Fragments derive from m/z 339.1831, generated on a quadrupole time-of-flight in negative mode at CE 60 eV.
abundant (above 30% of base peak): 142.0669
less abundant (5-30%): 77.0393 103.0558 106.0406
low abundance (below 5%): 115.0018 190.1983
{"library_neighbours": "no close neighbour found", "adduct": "[M-H]-", "candidate_formulas": "C19H24N4O2 (+1.3 ppm), C13H29ClN4O4 (+7.8 ppm), C17H23F3N4 (+8.5 ppm), C16H34ClO3P (-8.9 ppm), C11H25FN6O5 (+9.8 ppm); 38 CHNOPSFCl formulas within 10 ppm", "formula": "C19H24N4O2", "precursor_ion": "C19H23N4O2-", "smiles": "Cn1cc(NC(=O)NCC2(c3ccccc3)CC(O)C2)c(C2CC2)n1", "name": "1-(3-cyclopropyl-1-methyl-1H-pyrazol-4-yl)-3-{[(1s,3s)-3-hydroxy-1-phenylcyclobutyl]methyl}urea"}
